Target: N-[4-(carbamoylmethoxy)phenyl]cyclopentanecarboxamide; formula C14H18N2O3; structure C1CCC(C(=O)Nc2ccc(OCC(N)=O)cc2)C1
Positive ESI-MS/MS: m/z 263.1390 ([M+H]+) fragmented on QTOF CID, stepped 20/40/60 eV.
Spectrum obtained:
263.1395, 81; 246.1131, 9; 218.1184, 58; 206.1180, 25; 205.1096, 6; 190.1234, 3; 122.0605, 100; 120.0443, 3; 109.0523, 36; 108.0445, 20; 97.0650, 10; 94.0653, 42; 92.0495, 13; 80.0495, 9; 77.0386, 16; 69.0700, 34
CCS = 166.0
